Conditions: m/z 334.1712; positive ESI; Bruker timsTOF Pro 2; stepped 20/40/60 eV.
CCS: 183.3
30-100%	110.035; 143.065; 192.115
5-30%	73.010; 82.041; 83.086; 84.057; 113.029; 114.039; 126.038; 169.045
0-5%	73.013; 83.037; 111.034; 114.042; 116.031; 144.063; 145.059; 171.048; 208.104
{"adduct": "[M+H]+", "formula": "C16H23N5OS", "smiles": "Cc1cnc(CCNC(=O)Nc2ccnn2C2CCCCC2)s1"}
